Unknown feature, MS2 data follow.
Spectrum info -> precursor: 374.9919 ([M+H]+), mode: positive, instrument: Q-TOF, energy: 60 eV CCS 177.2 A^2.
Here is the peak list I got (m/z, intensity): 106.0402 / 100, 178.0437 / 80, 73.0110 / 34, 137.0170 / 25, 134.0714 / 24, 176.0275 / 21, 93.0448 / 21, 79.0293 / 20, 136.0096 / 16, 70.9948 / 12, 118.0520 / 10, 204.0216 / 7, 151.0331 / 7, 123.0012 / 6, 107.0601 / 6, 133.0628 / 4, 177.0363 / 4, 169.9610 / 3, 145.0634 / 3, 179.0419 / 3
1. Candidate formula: C15H11BrN4OS
2. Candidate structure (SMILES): Cc1nc(-c2ncccn2)sc1C(=O)Nc1ccc(Br)cc1
